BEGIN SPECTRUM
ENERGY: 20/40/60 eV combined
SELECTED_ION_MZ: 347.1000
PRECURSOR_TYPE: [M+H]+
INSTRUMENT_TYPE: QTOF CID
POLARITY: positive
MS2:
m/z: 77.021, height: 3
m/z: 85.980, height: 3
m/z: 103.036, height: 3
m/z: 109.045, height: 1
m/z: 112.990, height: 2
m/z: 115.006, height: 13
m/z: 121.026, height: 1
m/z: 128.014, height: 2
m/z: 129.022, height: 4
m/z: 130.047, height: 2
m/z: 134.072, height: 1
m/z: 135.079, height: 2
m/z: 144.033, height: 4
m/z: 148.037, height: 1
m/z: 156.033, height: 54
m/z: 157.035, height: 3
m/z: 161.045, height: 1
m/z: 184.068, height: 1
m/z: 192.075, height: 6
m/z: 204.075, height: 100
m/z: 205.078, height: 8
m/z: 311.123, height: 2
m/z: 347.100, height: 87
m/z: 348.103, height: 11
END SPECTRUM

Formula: C13H14ClF3N6
Fragments: 204.075 C8H9F3N3+; 192.075 C7H9F3N3+; 156.033 C6H7ClN3+; 144.033 C5H7ClN3+; 115.006 C4H4ClN2+; 77.021 C3H3F2+
Groups: pyrimidine, trifluoromethyl, aryl chloride
Smiles: CN(Cc1nnc2n1CCCC2C(F)(F)F)c1ncncc1Cl
